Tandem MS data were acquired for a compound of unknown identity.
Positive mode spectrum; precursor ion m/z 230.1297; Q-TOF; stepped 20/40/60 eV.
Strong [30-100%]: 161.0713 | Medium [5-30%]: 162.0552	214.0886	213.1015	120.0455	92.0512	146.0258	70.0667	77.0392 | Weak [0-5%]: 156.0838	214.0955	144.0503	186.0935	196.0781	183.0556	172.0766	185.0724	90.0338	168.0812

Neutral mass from [M+H-H2O]+: 230.1297 + 17.0033 = 247.1330 Da.
Got 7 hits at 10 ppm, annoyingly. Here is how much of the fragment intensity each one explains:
C10H18FN3O3 -0.9 ppm, 18%
C13H17N3O2 +3.7 ppm, 73%
C8H17F4N3O +9.0 ppm, 58%
C10H21N3O2S -10.0 ppm, 14%
C8H17F4N3O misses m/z 120.0455; C13H17N3O2 gets it as C7H6NO+.
Top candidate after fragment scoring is C13H17N3O2 at +3.7 ppm with RDBE 7.
Interpreting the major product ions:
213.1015 C13H13N2O+, loss of ammonia (H3N)
196.0781 C13H10NO+, loss of H6N2
186.0935 C12H12NO+, loss of CH4N2
183.0556 C11H7N2O+, loss of C2H9N
161.0713 C9H9N2O+, loss of C4H7N
120.0455 C7H6NO+, loss of C6H10N2
92.0512 C6H6N+, loss of C7H10N2O
77.0392 C6H5+, loss of C7H11N3O; phenyl
70.0667 C4H8N+, loss of C9H8N2O
Hit: 2-[2-(1-aminocyclobutyl)acetamido]benzamide, C13H17N3O2, NC(=O)c1ccccc1NC(=O)CC1(N)CCC1
